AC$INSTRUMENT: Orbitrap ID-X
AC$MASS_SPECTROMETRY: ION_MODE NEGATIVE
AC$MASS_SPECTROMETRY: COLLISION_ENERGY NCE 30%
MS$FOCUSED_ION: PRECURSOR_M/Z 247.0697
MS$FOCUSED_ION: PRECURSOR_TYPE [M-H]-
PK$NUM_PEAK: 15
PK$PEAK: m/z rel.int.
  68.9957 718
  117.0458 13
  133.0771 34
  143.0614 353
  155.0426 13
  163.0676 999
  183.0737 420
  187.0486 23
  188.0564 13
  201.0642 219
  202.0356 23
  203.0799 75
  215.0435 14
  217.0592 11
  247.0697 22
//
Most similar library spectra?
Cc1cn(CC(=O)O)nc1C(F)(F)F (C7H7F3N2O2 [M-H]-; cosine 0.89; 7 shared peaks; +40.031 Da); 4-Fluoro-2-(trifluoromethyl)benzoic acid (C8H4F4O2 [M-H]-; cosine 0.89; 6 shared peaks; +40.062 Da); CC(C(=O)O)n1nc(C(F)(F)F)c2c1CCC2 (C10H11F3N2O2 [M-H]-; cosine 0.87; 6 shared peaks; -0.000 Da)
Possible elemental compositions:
C15H14ClF (+0.7 ppm), C10H11F3N2O2 (-1.2 ppm), C8H16N4OS2 (+1.7 ppm), C5H12ClF3N6 (+2.3 ppm), C11H15F2O2P (-3.2 ppm); 8 CHNOPSFCl formulas within 5 ppm
What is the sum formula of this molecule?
C10H11F3N2O2
Q: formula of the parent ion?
C10H10F3N2O2-
Label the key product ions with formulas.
203.0799 C9H10F3N2-; 201.0642 C9H8F3N2-; 183.0737 C9H9F2N2-; 163.0676 C9H8FN2-; 143.0614 C9H7N2-; 133.0771 C8H9N2-; 68.9957 CF3-
SMILES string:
n1(CC(=O)O)nc(C(F)(F)F)c2c1CCCC2
